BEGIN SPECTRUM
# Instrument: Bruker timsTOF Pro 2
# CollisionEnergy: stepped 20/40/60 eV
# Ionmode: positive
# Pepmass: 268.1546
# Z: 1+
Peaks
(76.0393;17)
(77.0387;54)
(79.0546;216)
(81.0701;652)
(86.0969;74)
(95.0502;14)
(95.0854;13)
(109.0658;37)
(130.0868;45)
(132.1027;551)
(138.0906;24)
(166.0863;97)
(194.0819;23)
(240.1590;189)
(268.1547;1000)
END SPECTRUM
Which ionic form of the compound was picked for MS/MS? [M+H-NH3]+
Formulas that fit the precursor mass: C14H24N2O4 (+0.9 ppm), C8H25N6O3P (+4.6 ppm), C14H27ClF2O (+7.1 ppm), C13H27F2O2P (+7.7 ppm); 13 CHNOPSFCl formulas within 10 ppm
Molecular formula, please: C14H24N2O4
Can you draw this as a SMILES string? CC(C)CN(CC(N)=O)C(=O)C1CCCC(C(=O)O)C1
